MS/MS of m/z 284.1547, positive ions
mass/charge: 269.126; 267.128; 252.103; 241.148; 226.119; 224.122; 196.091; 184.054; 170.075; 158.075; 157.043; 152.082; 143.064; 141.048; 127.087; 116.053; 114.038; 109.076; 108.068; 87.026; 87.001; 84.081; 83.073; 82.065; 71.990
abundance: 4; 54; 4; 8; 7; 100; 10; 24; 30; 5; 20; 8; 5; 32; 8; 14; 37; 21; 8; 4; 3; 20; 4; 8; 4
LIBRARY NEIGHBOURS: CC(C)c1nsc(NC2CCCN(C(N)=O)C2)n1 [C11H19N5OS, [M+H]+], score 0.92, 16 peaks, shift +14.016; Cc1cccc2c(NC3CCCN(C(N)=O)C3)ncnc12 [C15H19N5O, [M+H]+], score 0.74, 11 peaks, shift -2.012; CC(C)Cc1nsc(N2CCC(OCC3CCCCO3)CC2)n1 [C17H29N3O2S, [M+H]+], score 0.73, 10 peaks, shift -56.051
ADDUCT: [M+H]+
CANDIDATE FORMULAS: C7H16F3N9 (-2.3 ppm), C12H21N5OS (+2.6 ppm), C11H23ClFN3O2 (+4.0 ppm), C8H21N5O6 (-6.2 ppm), C14H19F2N3O (-7.8 ppm); 17 CHNOPSFCl formulas within 10 ppm
FORMULA: C12H21N5OS
SMILES: CC(C)(C)c1nsc(NC2CCCN(C(N)=O)C2)n1
INSTRUMENT: Bruker timsTOF Pro 2
COLLISION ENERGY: 40 eV
CCS: 162.5
